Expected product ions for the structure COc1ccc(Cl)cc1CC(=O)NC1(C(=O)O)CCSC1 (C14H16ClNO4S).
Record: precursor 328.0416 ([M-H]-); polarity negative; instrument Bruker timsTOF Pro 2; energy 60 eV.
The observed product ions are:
(102.039,369) (C4H8NS-); (140.004,999); (164.999,24); (165.984,207) (C8H3ClO2-)
